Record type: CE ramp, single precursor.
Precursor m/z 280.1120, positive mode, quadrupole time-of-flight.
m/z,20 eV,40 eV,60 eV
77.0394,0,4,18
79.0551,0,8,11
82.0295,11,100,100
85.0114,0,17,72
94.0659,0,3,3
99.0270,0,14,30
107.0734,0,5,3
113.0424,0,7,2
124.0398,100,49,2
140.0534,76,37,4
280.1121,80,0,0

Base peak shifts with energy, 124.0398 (C6H6NO2+) first, then 82.0295 (C4H4NO+) at the top of the ramp.
Question: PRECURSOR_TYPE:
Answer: [M+H]+
Question: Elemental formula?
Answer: C13H17N3O2S
Question: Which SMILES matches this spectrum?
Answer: Cc1noc(C)c1C(=O)NCc1nc(C(C)C)cs1
